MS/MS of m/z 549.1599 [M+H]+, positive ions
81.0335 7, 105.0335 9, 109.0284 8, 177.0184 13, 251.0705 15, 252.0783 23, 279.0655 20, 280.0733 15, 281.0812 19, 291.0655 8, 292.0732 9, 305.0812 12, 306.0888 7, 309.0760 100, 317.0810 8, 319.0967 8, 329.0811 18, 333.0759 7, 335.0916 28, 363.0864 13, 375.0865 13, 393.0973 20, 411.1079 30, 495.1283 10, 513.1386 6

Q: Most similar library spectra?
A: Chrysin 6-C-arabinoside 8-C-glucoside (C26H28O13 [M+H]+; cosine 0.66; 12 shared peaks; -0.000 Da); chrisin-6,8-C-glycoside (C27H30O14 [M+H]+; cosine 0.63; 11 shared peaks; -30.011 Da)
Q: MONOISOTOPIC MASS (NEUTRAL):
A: 548.1530
Q: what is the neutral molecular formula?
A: C26H28O13
Q: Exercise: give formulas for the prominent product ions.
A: 411.1079 C22H19O8+, 335.0916 C20H15O5+, 309.0760 C18H13O5+
Q: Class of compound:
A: Phenylpropanoids and polyketides > Flavonoids > Flavonoid glycosides
Q: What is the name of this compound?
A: Chrysin 6-C-glucoside 8-C-arabinoside
Q: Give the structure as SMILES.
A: O=c1cc(-c2ccccc2)oc2c(C3OCC(O)C(O)C3O)c(O)c(C3OC(CO)C(O)C(O)C3O)c(O)c12
Q: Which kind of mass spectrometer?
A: Orbitrap ID-X, MSn scans merged into one pseudo-MS2
Q: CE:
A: merged NCE 20/30/40/60
